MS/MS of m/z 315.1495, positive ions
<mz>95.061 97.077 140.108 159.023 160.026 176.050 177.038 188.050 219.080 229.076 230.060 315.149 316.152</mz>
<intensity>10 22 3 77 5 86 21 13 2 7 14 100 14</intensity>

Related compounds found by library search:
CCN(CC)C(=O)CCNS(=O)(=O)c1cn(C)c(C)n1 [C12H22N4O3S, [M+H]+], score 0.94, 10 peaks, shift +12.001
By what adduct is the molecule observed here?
[M+H]+
Candidate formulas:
C13H19F5N2O (+1.5 ppm), C9H21F2N6O2P (-3.0 ppm), C13H22N4O3S (+3.1 ppm), C13H25ClF2N2S (+8.7 ppm); 40 CHNOPSFCl formulas within 10 ppm
Which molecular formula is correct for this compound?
C13H22N4O3S
Precursor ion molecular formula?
C13H23N4O3S+
Structure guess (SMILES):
Cc1nc(S(=O)(=O)NCCC(=O)NCC2CCC2)cn1C
Which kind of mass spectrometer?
Bruker timsTOF Pro 2
CE:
20/40/60 eV combined
Collision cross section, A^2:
175.8
